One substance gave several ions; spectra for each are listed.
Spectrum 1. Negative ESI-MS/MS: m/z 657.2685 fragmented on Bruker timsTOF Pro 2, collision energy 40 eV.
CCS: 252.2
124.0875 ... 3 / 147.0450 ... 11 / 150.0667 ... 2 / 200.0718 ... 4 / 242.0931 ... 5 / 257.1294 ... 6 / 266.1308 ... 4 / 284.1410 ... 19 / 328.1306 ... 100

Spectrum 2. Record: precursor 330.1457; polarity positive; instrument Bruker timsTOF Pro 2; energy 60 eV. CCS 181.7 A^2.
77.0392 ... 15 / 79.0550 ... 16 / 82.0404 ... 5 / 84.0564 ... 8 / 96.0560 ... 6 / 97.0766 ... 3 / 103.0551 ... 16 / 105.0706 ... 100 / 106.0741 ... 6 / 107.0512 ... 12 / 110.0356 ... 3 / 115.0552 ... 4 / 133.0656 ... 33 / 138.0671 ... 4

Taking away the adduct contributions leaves 329.1379 from 657.2685 as [2M-H]-; 329.1384 from 330.1457 as [M+H]+.
- Elemental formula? C17H19N3O4
- Interpreted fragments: from the [2M-H]- precursor, 328.1306 C17H18N3O4-; 284.1410 C16H18N3O2-; 266.1308 C16H16N3O-; 242.0931 C13H12N3O2-; 147.0450 C9H7O2-
- Enter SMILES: CC(C)(C(=O)O)n1cc(NC(=O)C2COc3ccccc3C2)cn1
